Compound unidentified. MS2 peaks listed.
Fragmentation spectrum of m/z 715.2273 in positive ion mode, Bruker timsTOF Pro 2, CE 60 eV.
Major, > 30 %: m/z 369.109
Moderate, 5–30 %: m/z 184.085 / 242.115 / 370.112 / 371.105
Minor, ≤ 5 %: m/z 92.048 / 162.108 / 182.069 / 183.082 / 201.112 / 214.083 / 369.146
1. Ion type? [2M+Na]+
2. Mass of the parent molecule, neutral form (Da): 346.1197
3. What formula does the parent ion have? C34H38Cl2N8NaO4+
4. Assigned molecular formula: C17H19ClN4O2
5. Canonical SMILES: O=C(COc1ccccc1Cl)NCC1CCCN1c1cccnn1
6. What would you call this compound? 2-(2-chlorophenoxy)-N-{[1-(pyridazin-3-yl)pyrrolidin-2-yl]methyl}acetamide
